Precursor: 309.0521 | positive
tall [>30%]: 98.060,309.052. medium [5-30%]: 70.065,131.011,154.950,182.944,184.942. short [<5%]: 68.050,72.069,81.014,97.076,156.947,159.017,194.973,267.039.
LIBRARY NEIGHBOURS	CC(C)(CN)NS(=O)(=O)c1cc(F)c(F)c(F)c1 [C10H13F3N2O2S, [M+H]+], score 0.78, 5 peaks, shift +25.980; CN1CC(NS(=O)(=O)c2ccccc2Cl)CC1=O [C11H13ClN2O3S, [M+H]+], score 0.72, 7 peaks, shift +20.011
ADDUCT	[M+H]+
FORMULA	C11H11F3N2O3S
GROUPS	lactam, sulfonamide, benzene ring, aryl fluoride
SMILES	CN1CC(NS(=O)(=O)c2cc(F)c(F)c(F)c2)CC1=O
INSTRUMENT	Bruker timsTOF Pro 2
COLLISION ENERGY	20/40/60 eV combined
CCS	161.6
